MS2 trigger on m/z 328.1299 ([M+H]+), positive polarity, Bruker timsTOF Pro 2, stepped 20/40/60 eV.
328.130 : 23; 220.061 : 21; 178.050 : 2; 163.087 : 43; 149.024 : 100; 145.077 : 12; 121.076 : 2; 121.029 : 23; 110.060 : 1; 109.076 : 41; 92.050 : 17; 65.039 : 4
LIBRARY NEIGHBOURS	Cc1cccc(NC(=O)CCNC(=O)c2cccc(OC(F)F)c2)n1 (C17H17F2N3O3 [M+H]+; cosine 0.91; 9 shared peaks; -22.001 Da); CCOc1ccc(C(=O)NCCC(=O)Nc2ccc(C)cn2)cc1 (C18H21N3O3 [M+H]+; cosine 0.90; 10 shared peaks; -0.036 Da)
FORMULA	C17H17N3O4
FRAGMENTS	220.061 C11H10NO4+, 163.087 C9H11N2O+, 149.024 C8H5O3+, 145.077 C9H9N2+, 121.029 C7H5O2+, 109.076 C6H9N2+, 92.050 C6H6N+, 65.039 C5H5+
SMILES	Cc1cccc(NC(=O)CCNC(=O)c2ccc3c(c2)OCO3)n1
NAME	3-[(1,3-dioxaindan-5-yl)formamido]-N-(6-methylpyridin-2-yl)propanamide
